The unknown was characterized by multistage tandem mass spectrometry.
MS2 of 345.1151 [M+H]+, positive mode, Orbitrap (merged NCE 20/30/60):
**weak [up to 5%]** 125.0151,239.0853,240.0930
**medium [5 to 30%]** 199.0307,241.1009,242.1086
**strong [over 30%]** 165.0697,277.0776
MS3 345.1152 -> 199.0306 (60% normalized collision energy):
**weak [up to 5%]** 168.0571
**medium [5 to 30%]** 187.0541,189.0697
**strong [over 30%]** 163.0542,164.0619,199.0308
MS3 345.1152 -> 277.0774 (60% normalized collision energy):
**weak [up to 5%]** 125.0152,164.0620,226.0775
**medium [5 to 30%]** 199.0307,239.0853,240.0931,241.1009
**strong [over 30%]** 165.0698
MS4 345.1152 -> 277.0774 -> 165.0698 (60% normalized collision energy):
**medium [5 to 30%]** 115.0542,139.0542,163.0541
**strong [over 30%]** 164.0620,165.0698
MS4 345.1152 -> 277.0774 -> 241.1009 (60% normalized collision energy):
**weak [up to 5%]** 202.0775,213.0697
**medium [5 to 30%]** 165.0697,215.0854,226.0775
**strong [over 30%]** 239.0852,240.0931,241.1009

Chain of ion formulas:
C22H18ClN2+ -(C9H10N2)-> C13H8Cl+
C22H18ClN2+ -(C3H4N2)-> C19H14Cl+ -(C6H5Cl)-> C13H9+
C22H18ClN2+ -(C3H4N2)-> C19H14Cl+ -(ClH)-> C19H13+
formula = C22H17ClN2
class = Benzenoids > Triphenyl compounds
smiles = Clc1ccccc1C(c1ccccc1)(c1ccccc1)n1ccnc1
name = clotrimazole
